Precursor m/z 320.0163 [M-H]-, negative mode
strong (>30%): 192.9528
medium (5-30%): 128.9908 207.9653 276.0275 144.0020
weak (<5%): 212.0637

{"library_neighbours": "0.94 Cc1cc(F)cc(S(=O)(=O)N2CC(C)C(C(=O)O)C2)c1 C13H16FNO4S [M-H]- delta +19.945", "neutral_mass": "321.0238", "formula": "C12H13ClFNO4S", "neutral_losses": "CO2 (carbon dioxide) to 276.0275", "smiles": "CC1CN(S(=O)(=O)c2cc(F)cc(Cl)c2)CC1C(=O)O", "instrument": "Bruker timsTOF Pro 2", "collision_energy": "40 eV", "ccs": "174.1"}
